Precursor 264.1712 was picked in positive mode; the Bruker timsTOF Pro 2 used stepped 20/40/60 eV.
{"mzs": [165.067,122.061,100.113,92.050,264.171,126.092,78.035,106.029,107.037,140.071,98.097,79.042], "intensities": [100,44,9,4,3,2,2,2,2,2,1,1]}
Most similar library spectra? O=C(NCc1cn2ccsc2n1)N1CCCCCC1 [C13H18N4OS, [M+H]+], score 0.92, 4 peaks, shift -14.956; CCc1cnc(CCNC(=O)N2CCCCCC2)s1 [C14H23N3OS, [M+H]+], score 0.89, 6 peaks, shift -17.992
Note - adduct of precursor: [M+H]+
Which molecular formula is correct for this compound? C14H21N3O2
Main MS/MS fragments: 165.067 C8H9N2O2+; 122.061 C7H8NO+; 100.113 C6H14N+
Ring/double-bond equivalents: 6
Translate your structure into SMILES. N1(C(=O)NCc2cc(OC)ccn2)CCCCCC1
